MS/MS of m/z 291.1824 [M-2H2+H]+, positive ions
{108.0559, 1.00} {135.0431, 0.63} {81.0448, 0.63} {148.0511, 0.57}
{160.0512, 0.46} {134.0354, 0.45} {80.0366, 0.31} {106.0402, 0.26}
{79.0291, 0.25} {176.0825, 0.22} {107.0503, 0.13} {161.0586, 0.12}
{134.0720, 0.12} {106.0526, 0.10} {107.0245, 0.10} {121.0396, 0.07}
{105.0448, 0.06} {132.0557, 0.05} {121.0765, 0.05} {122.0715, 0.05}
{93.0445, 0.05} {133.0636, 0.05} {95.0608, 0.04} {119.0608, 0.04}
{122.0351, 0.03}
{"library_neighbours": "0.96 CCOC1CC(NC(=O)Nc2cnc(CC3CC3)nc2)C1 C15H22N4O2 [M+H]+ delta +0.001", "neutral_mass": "294.2056", "candidate_formulas": "C12H27FN4O3 (-1.0 ppm), C15H26N4O2 (+2.9 ppm), C14H31ClN2O2 (-3.3 ppm), C14H30O6 (+7.4 ppm); 10 CHNOPSFCl formulas within 10 ppm", "formula": "C15H26N4O2", "smiles": "Cc1cc(NC(=O)C(NC2CCOCC2)C(C)C)n(C)n1", "instrument": "Bruker timsTOF Pro 2", "collision_energy": "60 eV", "ccs": "180.8"}
